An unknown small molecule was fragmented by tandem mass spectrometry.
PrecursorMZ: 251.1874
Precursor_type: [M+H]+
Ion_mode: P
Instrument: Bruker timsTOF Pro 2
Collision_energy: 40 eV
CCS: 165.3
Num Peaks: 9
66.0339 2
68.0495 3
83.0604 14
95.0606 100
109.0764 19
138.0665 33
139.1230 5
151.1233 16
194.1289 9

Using [M+H]+, the arithmetic 251.1874 - 1.0073 gives 250.1801 Da for M.
10 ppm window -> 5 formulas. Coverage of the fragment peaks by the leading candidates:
C10H23FN4O2 -1.5 ppm, 0%
C13H22N4O +3.0 ppm, 100%
C11H27N2O2P -3.6 ppm, 0%
C12H27ClN2O -4.3 ppm, 0%
C12H26O5 +8.4 ppm, 0%
Result: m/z 95.0606 explained (C5H7N2+, C13H22N4O); not explained (C12H26O5).
In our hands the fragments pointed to C13H22N4O: +3.0 ppm, RDBE 5.
Subformula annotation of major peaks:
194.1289 C10H16N3O+, loss of C3H7N
151.1233 C9H15N2+, loss of C4H8N2O
139.1230 C8H15N2+, loss of C5H8N2O
138.0665 C6H8N3O+, loss of C7H15N
109.0764 C6H9N2+, loss of C7H14N2O
95.0606 C5H7N2+, loss of C8H16N2O
83.0604 C4H7N2+, loss of C9H16N2O
Everything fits CCCCn1cc(CNC(=O)NC2CC2)c(C)n1, a C13H22N4O molecule.
